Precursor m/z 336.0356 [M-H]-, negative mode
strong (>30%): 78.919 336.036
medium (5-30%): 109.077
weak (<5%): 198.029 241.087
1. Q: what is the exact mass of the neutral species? 337.0426
2. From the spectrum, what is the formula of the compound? C14H16BrN3O2
3. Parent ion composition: C14H15BrN3O2-
4. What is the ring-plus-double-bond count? 8
5. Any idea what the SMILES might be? C(C)(C)c1cc(C(=O)Nc2cc(OC)ccc2Br)n[nH]1
6. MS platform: Bruker timsTOF Pro 2
7. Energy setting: stepped 20/40/60 eV
8. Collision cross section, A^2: 173.8
